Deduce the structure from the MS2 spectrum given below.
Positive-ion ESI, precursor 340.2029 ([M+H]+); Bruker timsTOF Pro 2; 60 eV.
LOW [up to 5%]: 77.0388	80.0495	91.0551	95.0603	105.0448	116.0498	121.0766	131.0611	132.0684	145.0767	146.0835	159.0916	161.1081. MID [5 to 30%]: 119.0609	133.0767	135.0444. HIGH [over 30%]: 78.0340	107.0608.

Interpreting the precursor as [M+H]+ gives M = 340.2029 - 1.0073, i.e. 339.1956 Da.
My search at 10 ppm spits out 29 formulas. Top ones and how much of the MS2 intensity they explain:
C17H26FN3O3 -0.6 ppm, 96%
C20H25N3O2 +2.8 ppm, 96%
C17H29N3O2S -7.1 ppm, 96%
C13H22FN9O +7.3 ppm, 95%
C15H23F2N7 -7.9 ppm, 95%
Candidate C20H25N3O2 preferred (+2.8 ppm, RDBE 10); candidates such as C17H26FN3O3 achieve the same coverage only with more heteroatom kinds.
Interpreting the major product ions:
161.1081 C10H13N2+, loss of C10H13NO2
135.0444 C8H7O2+, loss of C12H19N3
133.0767 C8H9N2+, loss of C12H17NO2
121.0766 C7H9N2+, loss of C13H17NO2
119.0609 C7H7N2+, loss of C13H19NO2
107.0608 C6H7N2+, loss of C14H19NO2
78.0340 C5H4N+, loss of C15H22N2O2
Matched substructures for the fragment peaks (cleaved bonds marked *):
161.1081 *C1CCN(c2ccccn2)CC1
135.0444 *C(=O)COc1ccc(*)cc1
78.0340 *c1ccccn1
With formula C20H25N3O2, the structure that explains the spectrum is Cc1ccc(OCC(=O)N(C)C2CCN(c3ccccn3)CC2)cc1.
